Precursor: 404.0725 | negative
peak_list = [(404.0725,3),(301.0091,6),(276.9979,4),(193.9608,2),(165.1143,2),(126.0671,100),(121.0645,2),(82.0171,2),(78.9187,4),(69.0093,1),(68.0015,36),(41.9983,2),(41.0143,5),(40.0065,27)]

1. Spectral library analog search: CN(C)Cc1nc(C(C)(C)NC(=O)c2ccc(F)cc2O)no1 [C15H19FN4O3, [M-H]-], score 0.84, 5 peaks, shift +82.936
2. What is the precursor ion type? [M-H]-
3. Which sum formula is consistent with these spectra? C17H20BrN5O2
4. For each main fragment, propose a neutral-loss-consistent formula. 126.0671 C5H8N3O-, 68.0015 C2N2O-, 40.0065 CN2-
5. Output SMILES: N(C(=O)c1cc2ccc(Br)cc2[nH]1)C(C)(C)c1noc(CN(C)C)n1
6. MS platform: Orbitrap ID-X, MSn scans merged into one pseudo-MS2
7. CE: merged NCE 20/30/40/60
